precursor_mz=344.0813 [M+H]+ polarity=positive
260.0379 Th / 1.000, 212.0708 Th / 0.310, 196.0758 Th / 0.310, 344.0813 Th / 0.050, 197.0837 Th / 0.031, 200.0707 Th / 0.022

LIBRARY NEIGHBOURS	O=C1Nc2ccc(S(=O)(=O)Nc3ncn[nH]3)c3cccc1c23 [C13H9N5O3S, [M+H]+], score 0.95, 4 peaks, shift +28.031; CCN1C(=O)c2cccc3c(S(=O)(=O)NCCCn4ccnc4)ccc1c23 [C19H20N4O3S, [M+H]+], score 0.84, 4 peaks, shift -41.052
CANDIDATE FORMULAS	C15H13N5O3S (+0.3 ppm), C16H19Cl2NO3 (-0.5 ppm), C8H18F4N3O3PS (-0.7 ppm), C10H8F3N9O2 (-3.7 ppm), C12H20ClF2N3S2 (-4.4 ppm); 47 CHNOPSFCl formulas within 5 ppm
FORMULA	C15H13N5O3S
FRAGMENTS	260.0379 C13H10NO3S+, 197.0837 C13H11NO+, 196.0758 C13H10NO+
SMILES	c1cc2c3c(cccc3c1S(=O)(=O)Nc1ncn[nH]1)C(=O)N2CC
INSTRUMENT	Orbitrap ID-X
COLLISION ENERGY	20% (normalized)
